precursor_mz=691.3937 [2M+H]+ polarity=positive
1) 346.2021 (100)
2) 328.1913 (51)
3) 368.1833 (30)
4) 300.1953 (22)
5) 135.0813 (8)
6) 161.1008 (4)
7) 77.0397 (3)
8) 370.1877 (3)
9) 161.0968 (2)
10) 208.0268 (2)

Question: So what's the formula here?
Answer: C20H27NO4
Question: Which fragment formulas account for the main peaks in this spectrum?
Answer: 346.2021 C20H28NO4+; 328.1913 C20H26NO3+; 300.1953 C19H26NO2+; 135.0813 C9H11O+
Question: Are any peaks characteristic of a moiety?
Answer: 77.0397 = phenyl
Question: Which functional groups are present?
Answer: carboxylic acid; amide; methoxy; benzene ring
Question: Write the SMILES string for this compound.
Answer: COc1ccc2c(c1)N(C(=O)CC1(C(=O)O)CCCCC1)CCCC2
Question: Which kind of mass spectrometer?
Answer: Bruker timsTOF Pro 2
Question: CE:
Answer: 20/40/60 eV combined
Question: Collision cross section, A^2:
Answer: 255.9
